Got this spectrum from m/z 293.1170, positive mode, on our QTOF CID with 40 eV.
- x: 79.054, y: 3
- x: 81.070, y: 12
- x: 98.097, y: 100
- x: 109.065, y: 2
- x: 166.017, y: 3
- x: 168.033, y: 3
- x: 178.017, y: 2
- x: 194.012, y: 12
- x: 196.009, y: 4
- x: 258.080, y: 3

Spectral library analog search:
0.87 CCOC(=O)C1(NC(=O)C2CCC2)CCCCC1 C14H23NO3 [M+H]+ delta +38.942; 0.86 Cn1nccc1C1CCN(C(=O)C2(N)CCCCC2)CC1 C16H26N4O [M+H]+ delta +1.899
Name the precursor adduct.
[M+H]+
Identify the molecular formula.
C14H17ClN4O
Annotate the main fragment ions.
194.012 C8H5ClN3O+; 168.033 C7H7ClN3+; 166.017 C7H5ClN3+; 98.097 C6H12N+; 81.070 C6H9+
Rings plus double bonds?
8
What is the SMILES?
NC1(C(=O)Nc2n[nH]c3c(Cl)cccc23)CCCCC1
